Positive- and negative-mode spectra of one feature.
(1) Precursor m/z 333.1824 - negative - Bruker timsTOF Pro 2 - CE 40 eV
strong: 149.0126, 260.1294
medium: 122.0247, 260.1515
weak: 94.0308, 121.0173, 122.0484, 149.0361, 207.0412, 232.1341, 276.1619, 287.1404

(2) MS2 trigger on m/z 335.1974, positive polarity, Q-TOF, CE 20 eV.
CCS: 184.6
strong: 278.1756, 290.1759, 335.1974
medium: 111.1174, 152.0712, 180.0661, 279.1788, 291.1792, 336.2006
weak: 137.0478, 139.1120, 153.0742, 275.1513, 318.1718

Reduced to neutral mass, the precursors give 334.1897 from 333.1824 as [M-H]-; 334.1901 from 335.1974 as [M+H]+.
FORMULA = C18H26N2O4
FRAGMENTS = from the [M+H]+ precursor, 290.1759 C17H24NO3+, 278.1756 C16H24NO3+, 180.0661 C9H10NO3+, 152.0712 C8H10NO2+, 111.1174 C8H15+
SMILES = COc1ccc(NC(=O)CC2CCCC(C)C2)cc1OCC(N)=O
